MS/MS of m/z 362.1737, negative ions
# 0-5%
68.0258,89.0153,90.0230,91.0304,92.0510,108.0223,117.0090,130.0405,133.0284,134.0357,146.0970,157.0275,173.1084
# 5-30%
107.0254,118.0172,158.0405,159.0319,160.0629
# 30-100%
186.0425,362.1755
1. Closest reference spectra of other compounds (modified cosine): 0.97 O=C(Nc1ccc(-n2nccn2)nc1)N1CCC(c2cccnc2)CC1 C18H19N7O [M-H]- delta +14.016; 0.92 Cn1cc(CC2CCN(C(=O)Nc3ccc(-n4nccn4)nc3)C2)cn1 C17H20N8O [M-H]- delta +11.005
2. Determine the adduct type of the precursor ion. [M-H]-
3. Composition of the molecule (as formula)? C19H21N7O
4. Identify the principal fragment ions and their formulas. 186.0425 C8H4N5O-, 160.0629 C7H6N5-, 90.0230 C5H2N2-
5. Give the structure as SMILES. Cc1ccc(C2CCN(C(=O)Nc3ccc(-n4nccn4)nc3)CC2)cn1
6. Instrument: Bruker timsTOF Pro 2
7. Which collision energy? 40 eV
8. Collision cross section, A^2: 200.4
